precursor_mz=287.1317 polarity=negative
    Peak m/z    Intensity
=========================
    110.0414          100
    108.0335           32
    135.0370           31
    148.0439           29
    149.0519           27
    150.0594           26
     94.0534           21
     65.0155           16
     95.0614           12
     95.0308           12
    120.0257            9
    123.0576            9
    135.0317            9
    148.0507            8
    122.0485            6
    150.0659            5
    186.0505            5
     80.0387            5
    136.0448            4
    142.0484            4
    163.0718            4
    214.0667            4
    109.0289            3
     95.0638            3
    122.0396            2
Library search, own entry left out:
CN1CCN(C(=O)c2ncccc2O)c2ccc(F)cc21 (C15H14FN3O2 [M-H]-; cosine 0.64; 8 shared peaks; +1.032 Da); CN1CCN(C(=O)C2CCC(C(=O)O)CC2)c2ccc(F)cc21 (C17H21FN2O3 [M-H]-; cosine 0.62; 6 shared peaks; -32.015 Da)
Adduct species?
[M-H]-
Identify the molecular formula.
C15H17FN4O
Any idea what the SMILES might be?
CCc1nc(C(=O)N2CCN(C)c3cc(F)ccc32)c[nH]1
MS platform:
Bruker timsTOF Pro 2
Energy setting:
60 eV
CCS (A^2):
169.8
